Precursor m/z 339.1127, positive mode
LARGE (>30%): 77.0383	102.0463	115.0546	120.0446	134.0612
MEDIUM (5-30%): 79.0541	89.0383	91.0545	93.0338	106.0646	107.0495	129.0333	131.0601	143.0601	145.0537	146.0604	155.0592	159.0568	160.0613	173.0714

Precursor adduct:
[M+H]+
Candidate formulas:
C14H18N4O4S (+1.6 ppm), C15H19N2O5P (+6.7 ppm), C18H20ClFO3 (-9.1 ppm); 82 CHNOPSFCl formulas within 10 ppm
What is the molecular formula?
C14H18N4O4S
Formula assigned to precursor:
C14H19N4O4S+
Name:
(2R)-2-[N-methyl-1-(2-methoxyphenyl)-1H-pyrazole-4-sulfonamido]propanamide
Structure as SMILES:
COc1ccccc1-n1cc(S(=O)(=O)N(C)C(C)C(N)=O)cn1
MS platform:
Bruker timsTOF Pro 2
Energy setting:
60 eV
CCS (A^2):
176.7
